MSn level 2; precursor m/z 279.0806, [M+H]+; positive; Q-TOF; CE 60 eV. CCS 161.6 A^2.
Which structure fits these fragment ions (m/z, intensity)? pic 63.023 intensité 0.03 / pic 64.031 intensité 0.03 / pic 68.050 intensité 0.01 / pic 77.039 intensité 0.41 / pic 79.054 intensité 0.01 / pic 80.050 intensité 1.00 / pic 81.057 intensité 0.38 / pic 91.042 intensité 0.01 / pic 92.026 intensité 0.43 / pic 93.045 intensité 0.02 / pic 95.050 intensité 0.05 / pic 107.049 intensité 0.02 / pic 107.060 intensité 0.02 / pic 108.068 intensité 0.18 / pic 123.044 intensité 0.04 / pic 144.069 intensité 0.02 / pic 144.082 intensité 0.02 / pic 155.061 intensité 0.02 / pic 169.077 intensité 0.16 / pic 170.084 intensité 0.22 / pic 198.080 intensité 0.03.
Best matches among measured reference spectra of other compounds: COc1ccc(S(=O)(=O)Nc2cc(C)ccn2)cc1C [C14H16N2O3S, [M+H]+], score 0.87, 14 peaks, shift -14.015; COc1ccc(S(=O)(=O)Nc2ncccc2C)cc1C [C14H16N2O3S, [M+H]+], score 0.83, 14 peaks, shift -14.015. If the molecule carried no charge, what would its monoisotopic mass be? 278.0725. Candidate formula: C13H14N2O3S. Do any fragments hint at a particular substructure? 77.039 = phenyl. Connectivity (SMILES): COc1ccc(S(=O)(=O)Nc2cc(C)ccn2)cc1.
